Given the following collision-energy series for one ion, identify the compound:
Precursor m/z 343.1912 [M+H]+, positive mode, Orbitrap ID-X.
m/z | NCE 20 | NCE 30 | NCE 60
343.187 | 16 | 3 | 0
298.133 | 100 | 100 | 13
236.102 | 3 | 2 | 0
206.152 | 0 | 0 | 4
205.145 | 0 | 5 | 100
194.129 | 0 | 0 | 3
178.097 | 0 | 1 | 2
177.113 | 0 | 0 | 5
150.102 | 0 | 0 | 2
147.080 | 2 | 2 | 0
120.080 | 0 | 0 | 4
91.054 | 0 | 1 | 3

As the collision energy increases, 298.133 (C12H20N5O2S+) gives way to 205.145 (C11H17N4+) as the dominant ion.
Fragments: 298.133 C12H20N5O2S+, 205.145 C11H17N4+
Formula: C14H26N6O2S
Smiles: Cc1cc(N2CCCCC2)nc(NCCNS(=O)(=O)N(C)C)n1
